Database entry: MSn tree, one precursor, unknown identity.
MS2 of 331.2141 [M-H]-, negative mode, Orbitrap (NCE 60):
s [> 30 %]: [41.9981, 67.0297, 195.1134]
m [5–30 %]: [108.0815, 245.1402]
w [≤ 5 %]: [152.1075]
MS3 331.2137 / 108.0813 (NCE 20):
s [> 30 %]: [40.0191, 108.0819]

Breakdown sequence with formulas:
C18H27N4O2-, minus C11H17N3O2 gives C7H10N-
{"formula": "C18H28N4O2", "smiles": "C1(NC(=O)c2ccnn2C2CCCC2)(C(N)=O)CCC(C)(C)CC1"}
